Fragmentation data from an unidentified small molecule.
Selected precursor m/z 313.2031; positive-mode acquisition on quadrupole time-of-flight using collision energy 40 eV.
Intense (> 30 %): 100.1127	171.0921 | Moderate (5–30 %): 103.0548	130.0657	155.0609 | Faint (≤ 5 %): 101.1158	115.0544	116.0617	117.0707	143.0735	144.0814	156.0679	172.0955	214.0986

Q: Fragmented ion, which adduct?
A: [M+H]+
Q: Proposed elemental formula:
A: C18H24N4O
Q: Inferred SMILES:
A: CCCN(C(=O)NCc1cccc(-c2cnn(C)c2)c1)C1CC1
